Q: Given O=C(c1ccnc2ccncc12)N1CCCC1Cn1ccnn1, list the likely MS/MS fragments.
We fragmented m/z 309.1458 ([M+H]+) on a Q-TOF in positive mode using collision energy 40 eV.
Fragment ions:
{129.0456, 100%} C8H5N2+
{157.0404, 85%} C9H5N2O+
{240.1141, 50%} C14H14N3O+
{102.0347, 9%}
{170.0722, 7%} C10H8N3+
{75.0240, 2%}
